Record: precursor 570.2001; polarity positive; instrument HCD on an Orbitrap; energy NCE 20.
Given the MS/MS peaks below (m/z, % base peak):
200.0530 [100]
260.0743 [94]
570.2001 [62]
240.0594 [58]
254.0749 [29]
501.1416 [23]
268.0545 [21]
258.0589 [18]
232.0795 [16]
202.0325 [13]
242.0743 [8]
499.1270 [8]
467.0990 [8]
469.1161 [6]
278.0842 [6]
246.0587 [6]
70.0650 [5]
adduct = [M+H]+
candidate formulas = C31H31N5O2S2 (+1.6 ppm), C28H37Cl2NO7 (-3.3 ppm), C19H39Cl2FN5O7P (-3.5 ppm), C35H27N3O5 (-3.9 ppm), C25H28ClN9O5 (+4.6 ppm); 276 CHNOPSFCl formulas within 5 ppm
formula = C31H31N5O2S2
class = Benzene and substituted derivatives / Anilides
groups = amide; methoxy; tertiary amine; benzene ring; pyridine; pyrrolidine; thiazole
smiles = COCCCc1sc(-c2ccccc2)nc1C(=O)Nc1ccccc1-c1nc2cc(CN3CCCC3)cnc2s1
